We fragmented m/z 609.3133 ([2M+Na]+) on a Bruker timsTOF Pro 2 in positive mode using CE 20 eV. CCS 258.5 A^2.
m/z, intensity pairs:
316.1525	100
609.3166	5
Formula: C16H23NO4
Fragments: 316.1525 C16H23NNaO4+
